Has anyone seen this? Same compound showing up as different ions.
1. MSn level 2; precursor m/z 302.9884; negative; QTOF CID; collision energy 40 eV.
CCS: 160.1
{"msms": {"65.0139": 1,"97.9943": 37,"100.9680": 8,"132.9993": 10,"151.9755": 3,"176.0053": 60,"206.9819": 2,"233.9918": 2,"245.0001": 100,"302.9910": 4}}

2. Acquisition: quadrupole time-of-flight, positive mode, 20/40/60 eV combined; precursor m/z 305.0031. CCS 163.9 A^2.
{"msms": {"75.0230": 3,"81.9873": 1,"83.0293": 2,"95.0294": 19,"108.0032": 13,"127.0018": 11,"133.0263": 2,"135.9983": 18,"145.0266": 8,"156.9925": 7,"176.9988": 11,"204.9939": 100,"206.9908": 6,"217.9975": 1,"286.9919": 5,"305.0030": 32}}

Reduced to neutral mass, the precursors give 303.9957 from 302.9884 as [M-H]-, 303.9958 from 305.0031 as [M+H]+.
formula: C11H7F3N2OS2
fragments: from the [M+H]+ precursor, 286.9919 C11H6F3N2S2+, 204.9939 C8H4F3OS+, 176.9988 C7H4F3S+, 108.0032 C6H4S+
smiles: C(=O)(Nc1nccs1)c1ccc(SC(F)(F)F)cc1
